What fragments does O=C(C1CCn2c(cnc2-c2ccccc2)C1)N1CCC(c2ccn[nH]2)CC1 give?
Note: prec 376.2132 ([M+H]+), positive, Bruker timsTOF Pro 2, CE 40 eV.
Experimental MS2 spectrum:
94.0657 3 C6H8N+
135.0922 4 C8H11N2+
150.1040 3 C8H12N3+
152.1189 14 C8H14N3+
157.0762 10 C10H9N2+
178.0975 3 C9H12N3O+
197.1076 55 C13H13N2+
225.1025 35 C14H13N2O+
348.2075 2
376.2136 100 C22H26N5O+
